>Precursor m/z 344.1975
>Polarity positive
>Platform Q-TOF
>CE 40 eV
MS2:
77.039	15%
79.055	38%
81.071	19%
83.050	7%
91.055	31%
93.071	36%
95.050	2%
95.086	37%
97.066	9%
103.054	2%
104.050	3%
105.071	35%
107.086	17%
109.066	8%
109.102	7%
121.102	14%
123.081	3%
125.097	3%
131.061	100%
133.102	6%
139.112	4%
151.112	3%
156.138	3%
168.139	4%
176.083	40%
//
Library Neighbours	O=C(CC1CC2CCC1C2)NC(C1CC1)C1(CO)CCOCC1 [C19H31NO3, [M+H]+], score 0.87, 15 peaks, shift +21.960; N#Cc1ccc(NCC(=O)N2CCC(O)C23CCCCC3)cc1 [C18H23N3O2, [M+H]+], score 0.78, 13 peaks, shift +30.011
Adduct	[M+H]+
Candidate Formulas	C19H25N3O3 (+1.8 ppm), C14H25F4N3O2 (+5.6 ppm), C12H30FN5OS2 (+7.7 ppm); 40 CHNOPSFCl formulas within 10 ppm
Formula	C19H25N3O3
Rdbe	9
Name	2-[(4-cyanophenyl)amino]-N-{cyclopropyl[4-(hydroxymethyl)oxan-4-yl]methyl}acetamide
Smiles	N#Cc1ccc(NCC(=O)NC(C2CC2)C2(CO)CCOCC2)cc1
